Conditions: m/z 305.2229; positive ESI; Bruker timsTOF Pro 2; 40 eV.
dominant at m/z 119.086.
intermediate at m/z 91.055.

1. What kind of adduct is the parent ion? [M+H]+
2. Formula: C18H28N2O2
3. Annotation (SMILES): CCN(CC(=O)O)C1CCN(Cc2c(C)cccc2C)CC1
